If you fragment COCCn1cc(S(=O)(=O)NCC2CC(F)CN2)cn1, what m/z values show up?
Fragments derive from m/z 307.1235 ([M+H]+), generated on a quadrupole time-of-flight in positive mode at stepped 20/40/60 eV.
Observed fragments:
S, 30-100%: [88.056, 102.072, 127.087, 181.045, 307.124]
M, 5-30%: [68.050, 80.050, 82.066, 95.061, 130.991, 161.038, 189.033]
Collision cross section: 173.0
